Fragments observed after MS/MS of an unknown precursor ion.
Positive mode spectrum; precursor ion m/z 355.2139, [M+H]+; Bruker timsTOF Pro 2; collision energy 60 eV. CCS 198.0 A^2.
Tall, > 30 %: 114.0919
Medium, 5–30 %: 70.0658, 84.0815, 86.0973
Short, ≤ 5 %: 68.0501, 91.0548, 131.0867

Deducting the [M+H]+ adduct from the precursor gives 355.2139 - 1.0073 = 354.2066 Da.
Entry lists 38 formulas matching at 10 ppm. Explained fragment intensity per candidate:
C13H26N10S +1.0 ppm, 100%
C20H26N4O2 +3.0 ppm, 100%
C15H27ClN8 +5.4 ppm, 100%
C15H24F2N8 -7.3 ppm, 100%
C18H25F3N4 +9.9 ppm, 100%
C20H26N4O2 and C13H26N10S tie on the fragments. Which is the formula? C20H26N4O2 (+3.0 ppm, RDBE 10).
Identify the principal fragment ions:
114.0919 C6H12NO+, loss of C14H15N3O
86.0973 C5H12N+, loss of C15H15N3O2
84.0815 C5H10N+, loss of C15H17N3O2
70.0658 C4H8N+, loss of C16H19N3O2
Parts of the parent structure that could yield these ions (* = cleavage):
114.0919 *CCN1CCOCC1
Conclusion: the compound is CC1c2ccccc2CCN1C(=O)c1cnn(CCN2CCOCC2)c1, formula C20H26N4O2.
